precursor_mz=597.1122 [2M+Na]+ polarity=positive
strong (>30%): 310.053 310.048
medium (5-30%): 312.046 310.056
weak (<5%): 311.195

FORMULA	C15H13NO3S
INSTRUMENT	Bruker timsTOF Pro 2
COLLISION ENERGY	20 eV
CCS	235.8
